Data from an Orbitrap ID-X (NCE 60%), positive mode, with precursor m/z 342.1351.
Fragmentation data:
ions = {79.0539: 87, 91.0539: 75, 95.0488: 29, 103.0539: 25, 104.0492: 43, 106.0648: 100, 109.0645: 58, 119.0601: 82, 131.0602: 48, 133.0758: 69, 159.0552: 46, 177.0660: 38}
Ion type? [M+H]+. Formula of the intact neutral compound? C17H16FN5O2. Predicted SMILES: Cc1ccc(-n2nnc(C(=O)NCCOc3ccc(F)cc3)n2)cc1.
